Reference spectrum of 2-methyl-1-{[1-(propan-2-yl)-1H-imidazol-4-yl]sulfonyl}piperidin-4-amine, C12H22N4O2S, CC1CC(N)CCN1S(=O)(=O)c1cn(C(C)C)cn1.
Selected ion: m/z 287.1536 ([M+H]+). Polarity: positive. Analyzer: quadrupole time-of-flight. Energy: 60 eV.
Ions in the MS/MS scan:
81.057 (8) <C5H7N+>
82.065 (35) <C5H8N+>
87.001 (30) <C2H3N2S+>
96.081 (22) <C6H10N+>
109.077 (23) <C6H9N2+>
114.997 (11) <C3H3N2OS+>
130.992 (100) <C3H3N2O2S+>
173.039 (16) <C6H9N2O2S+>
